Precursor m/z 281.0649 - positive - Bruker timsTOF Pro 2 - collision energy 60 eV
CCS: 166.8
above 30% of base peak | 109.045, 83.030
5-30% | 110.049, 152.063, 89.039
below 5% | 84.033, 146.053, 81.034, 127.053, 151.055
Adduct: [M+H]+
Precursor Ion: C14H14FO3S+
Formula: C14H13FO3S
Rdbe: 8
Groups: benzene ring, aryl fluoride
Smiles: CS(=O)(=O)c1ccc(OCc2cccc(F)c2)cc1
